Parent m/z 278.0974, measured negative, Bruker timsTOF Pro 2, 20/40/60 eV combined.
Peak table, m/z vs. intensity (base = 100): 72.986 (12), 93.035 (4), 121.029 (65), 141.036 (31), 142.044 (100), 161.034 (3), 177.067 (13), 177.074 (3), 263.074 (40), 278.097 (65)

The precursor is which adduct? [M-H]-. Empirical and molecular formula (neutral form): C13H17N3O2S. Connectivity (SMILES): c1(NCc2ccc(OC)c(O)c2)nnc(CCC)s1.
